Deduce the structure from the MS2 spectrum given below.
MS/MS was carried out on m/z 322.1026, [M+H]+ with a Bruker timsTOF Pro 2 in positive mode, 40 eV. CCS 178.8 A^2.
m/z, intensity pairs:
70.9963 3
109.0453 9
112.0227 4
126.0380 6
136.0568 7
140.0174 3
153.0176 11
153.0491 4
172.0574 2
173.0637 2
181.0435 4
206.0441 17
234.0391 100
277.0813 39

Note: [M+H]+ assumed; M = 322.1026 - 1.0073 = 321.0953 Da.
Accurate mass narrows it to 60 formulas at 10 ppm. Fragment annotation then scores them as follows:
C12H17F2N3O3S -1.7 ppm, 100%
C15H16FN3O2S +1.9 ppm, 100%
C10H11F4N7O -2.5 ppm, 95%
C10H11N9O4 +6.0 ppm, 94%
No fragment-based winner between C15H16FN3O2S and C12H17F2N3O3S; C15H16FN3O2S is assigned (+1.9 ppm, RDBE 9).
Working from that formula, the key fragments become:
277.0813 C14H14FN2OS+, loss of formamide (or NH3 + CO) (CH3NO)
234.0391 C12H9FNOS+, loss of C3H8N2O
206.0441 C11H9FNS+, loss of C4H8N2O2
181.0435 C8H9N2OS+, loss of C7H8FNO
109.0453 C7H6F+, loss of C8H11N3O2S; fluorobenzyl
So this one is 2-({2-[(4-fluorophenyl)methyl]-4-methyl-1,3-thiazol-5-yl}formamido)propanamide, C15H16FN3O2S, with SMILES Cc1nc(Cc2ccc(F)cc2)sc1C(=O)NC(C)C(N)=O.
